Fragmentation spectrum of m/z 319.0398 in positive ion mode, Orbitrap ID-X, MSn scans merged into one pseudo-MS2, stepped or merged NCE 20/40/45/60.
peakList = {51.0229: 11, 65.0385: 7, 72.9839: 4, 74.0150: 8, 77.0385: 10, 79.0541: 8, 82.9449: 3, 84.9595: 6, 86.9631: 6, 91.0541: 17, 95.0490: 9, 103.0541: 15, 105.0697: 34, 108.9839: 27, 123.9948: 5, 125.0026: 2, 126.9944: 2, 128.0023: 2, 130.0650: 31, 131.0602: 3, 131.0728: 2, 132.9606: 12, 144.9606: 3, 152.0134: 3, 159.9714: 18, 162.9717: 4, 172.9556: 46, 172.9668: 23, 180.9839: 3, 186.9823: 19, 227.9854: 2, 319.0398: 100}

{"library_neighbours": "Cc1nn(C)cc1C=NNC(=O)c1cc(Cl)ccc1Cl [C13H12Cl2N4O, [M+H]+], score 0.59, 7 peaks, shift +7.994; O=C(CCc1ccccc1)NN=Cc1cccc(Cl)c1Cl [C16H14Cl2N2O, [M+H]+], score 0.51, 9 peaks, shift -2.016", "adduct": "[M+H]+", "formula": "C16H12Cl2N2O", "groups": "benzene ring; aryl chloride", "smiles": "Clc1ccc(-c2nnc(CCc3ccccc3)o2)c(Cl)c1"}
